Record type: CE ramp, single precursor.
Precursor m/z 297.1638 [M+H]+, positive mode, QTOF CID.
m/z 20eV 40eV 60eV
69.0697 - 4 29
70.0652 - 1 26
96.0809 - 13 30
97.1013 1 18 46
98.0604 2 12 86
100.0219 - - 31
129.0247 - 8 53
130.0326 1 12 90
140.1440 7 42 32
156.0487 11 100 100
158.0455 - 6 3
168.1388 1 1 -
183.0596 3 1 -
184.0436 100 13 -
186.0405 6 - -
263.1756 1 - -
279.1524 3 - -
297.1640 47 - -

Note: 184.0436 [C8H10NO2S+] is the top peak at low CE, replaced by 156.0487 [C7H10NOS+] once the energy is high.
{"fragments": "184.0436 C8H10NO2S+, 156.0487 C7H10NOS+, 140.1440 C9H18N+, 130.0326 C5H8NOS+, 129.0247 C5H7NOS+, 100.0219 C4H6NS+, 98.0604 C5H8NO+, 97.1013 C7H13+", "formula": "C15H24N2O2S", "name": "N-(cyclohexylmethyl)-2-[(4,5-dimethyl-1,3-oxazol-2-yl)sulfanyl]propanamide", "smiles": "Cc1nc(SC(C)C(=O)NCC2CCCCC2)oc1C"}
